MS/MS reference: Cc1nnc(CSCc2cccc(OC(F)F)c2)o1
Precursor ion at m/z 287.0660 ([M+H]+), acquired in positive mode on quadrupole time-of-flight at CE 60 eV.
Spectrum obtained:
77.038 57
79.054 18
83.029 55
89.039 9
91.055 5
103.055 4
104.050 13
107.049 100
109.045 75
115.054 6
128.062 5
131.061 13
147.026 18
157.046 14
188.017 6
189.036 6
Collision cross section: 151.1
